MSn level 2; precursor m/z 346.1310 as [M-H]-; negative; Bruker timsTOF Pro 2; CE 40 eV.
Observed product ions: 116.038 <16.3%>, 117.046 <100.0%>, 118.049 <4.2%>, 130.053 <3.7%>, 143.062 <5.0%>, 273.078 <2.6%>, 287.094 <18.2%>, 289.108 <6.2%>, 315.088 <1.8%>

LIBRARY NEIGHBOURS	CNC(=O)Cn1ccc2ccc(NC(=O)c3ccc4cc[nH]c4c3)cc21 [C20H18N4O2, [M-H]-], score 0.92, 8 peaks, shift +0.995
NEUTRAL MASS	347.1382
CANDIDATE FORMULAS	C19H17N5O2 (+0.1 ppm), C17H22N3O3P (-4.6 ppm), C14H25F4NS2 (+5.2 ppm); 61 CHNOPSFCl formulas within 10 ppm
FORMULA	C19H17N5O2
FRAGMENTS	289.108 C17H13N4O-, 287.094 C17H11N4O-, 143.062 C9H7N2-, 130.053 C8H6N2-, 117.046 C7H5N2-, 116.038 C7H4N2-
RDBE	14
SMILES	c1cc2[nH]cnc2cc1C(=O)Nc1ccc2ccn(CC(=O)NC)c2c1
